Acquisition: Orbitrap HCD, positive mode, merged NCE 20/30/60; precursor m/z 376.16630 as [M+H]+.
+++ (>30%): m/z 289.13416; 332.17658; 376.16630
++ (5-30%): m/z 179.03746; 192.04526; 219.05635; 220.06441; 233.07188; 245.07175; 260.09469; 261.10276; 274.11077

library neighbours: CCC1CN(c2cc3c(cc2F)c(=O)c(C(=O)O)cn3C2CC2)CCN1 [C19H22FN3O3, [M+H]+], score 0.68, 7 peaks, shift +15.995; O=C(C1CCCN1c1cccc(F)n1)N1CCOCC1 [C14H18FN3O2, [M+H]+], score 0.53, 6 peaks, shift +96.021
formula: C19H22FN3O4
fragments: 332.17658 C18H23FN3O2+; 289.13416 C16H18FN2O2+; 274.11077 C15H15FN2O2+; 245.07175 C13H10FN2O2+; 219.05635 C11H8FN2O2+
name: Gatifloxacin
smiles: COc1c(N2CCNC(C)C2)c(F)cc2c(=O)c(C(=O)O)cn(C3CC3)c12
